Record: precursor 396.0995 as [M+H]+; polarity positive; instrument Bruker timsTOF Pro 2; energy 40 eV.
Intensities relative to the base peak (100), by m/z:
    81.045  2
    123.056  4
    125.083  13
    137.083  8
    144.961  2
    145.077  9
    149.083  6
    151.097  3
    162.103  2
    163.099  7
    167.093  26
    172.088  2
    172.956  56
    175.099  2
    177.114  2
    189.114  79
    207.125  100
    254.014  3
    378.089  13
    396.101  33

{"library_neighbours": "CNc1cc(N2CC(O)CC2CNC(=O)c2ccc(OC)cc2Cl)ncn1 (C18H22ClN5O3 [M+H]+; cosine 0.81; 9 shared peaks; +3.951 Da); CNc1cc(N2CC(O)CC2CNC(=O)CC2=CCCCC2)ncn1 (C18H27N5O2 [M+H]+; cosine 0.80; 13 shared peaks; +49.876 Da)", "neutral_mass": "395.0916", "formula": "C17H19Cl2N5O2", "precursor_ion": "C17H20Cl2N5O2+", "groups": "amide; alcohol; benzene ring; pyrrolidine; pyrimidine; aryl chloride", "smiles": "CNc1cc(N2CC(O)CC2CNC(=O)c2cc(Cl)ccc2Cl)ncn1"}
